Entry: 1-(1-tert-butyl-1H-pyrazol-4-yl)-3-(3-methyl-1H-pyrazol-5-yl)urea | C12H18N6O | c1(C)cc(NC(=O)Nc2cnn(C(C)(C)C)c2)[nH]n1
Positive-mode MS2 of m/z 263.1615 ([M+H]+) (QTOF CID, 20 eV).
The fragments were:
strong (>30%): 84.056 [C3H6N3+] 124.051 [C5H6N3O+] 140.119 [C7H14N3+] 207.099 [C8H11N6O+] 263.162 [C12H19N6O+]
medium (5-30%): 98.072 [C4H8N3+]
weak (<5%): 245.152 [C12H17N6+]
